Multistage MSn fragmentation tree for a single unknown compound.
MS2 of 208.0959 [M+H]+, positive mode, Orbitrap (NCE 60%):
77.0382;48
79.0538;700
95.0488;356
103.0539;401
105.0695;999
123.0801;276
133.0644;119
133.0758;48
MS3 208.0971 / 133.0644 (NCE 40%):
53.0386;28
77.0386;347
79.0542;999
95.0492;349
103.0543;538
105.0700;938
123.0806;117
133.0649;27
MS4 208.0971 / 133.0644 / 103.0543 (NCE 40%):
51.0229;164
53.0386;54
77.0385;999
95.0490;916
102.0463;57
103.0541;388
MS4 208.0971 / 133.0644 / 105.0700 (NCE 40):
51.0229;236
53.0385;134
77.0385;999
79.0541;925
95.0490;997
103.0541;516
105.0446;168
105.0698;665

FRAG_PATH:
C11H14NO3+, minus C2H5NO2 gives C9H9O+, minus CH2O gives C8H7+
C11H14NO3+, minus C2H5NO2 gives C9H9O+, minus CO gives C8H9+
Formula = C11H13NO3
Name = 3,5-dimethylbenzoic acid glycine
Smiles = Cc1cc(C)cc(C(=O)NCC(=O)O)c1
